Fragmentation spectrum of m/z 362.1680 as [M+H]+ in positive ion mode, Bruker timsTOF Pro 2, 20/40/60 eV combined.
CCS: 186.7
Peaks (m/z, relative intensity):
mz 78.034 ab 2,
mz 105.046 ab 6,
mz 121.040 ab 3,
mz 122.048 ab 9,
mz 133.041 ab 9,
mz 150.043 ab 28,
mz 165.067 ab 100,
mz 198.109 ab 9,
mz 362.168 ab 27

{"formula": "C19H21F2N3O2", "smiles": "COc1ccc(NC(=O)N2CCCC(c3cc(F)ccc3F)C2)c(C)n1", "name": "3-(2,5-difluorophenyl)-N-(6-methoxy-2-methylpyridin-3-yl)piperidine-1-carboxamide"}
